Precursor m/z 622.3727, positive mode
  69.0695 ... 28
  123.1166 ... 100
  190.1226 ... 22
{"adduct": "[M+H-H2O]+", "candidate_formulas": "C25H53F4N7O5S (-0.8 ppm), C37H53NO8 (-1.8 ppm), C36H57ClF2NO2P (-3.7 ppm), C30H55F2N3O7S (+4.9 ppm); 149 CHNOPSFCl formulas within 5 ppm", "formula": "C37H53NO8", "precursor_ion": "C37H52NO7+", "smiles": "CON=C1CC2(CC3CC(CC=C(C)CC(C)C=CC=C4COC5C(O)C(C)=CC(C(=O)O3)C45O)O2)OC(C(C)=CC(C)C)C1C", "name": "Moxidectin", "instrument": "Orbitrap ID-X", "collision_energy": "NCE 20%"}
